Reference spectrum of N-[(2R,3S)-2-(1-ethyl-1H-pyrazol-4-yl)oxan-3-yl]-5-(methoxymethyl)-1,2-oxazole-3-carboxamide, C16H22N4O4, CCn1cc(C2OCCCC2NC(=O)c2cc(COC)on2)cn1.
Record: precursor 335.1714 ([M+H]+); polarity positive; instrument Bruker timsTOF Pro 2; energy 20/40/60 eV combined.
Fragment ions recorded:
**Intense (> 30 %)** 179.1187 [C10H15N2O+]
**Moderate (5–30 %)** 81.0461 [C4H5N2+]	109.0768 [C6H9N2+]	123.0923 [C7H11N2+]	151.0876 [C8H11N2O+]	239.1031 [C11H15N2O4+]	335.1721 [C16H23N4O4+]
**Faint (≤ 5 %)** 97.0772 [C5H9N2+]	140.0349 [C6H6NO3+]
Ion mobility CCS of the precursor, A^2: 183.7
